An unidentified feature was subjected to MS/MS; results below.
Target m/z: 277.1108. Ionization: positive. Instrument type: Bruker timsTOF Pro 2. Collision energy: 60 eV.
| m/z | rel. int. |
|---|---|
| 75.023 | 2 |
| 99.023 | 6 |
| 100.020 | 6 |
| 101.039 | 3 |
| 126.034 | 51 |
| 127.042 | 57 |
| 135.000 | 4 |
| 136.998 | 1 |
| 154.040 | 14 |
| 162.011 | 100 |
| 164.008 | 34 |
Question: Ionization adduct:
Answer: [M+H]+
Question: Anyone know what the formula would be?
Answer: C15H17ClN2O
Question: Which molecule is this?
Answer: 4-chloro-N-(3-methylbutan-2-yl)quinoline-2-carboxamide
Question: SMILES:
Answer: C(=O)(NC(C)C(C)C)c1cc(Cl)c2ccccc2n1
